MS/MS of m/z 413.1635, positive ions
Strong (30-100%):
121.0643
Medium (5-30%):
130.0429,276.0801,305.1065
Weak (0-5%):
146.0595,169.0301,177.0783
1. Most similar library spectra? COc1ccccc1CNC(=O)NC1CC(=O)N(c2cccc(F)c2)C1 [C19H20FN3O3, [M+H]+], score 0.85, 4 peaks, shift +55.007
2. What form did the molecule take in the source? [M+H]+
3. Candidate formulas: C10H24ClF3N8O4 (+0.3 ppm), C21H24N4O3S (-1.7 ppm), C11H25ClF4N8S (+3.6 ppm); 79 CHNOPSFCl formulas within 5 ppm
4. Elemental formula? C21H24N4O3S
5. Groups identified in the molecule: amide; methoxy; thioether; benzene ring
6. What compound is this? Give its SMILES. COc1ccc(CNC(=O)CSc2nnc(COc3ccccc3C)n2C)cc1
7. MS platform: Orbitrap ID-X
8. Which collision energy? NCE 30%
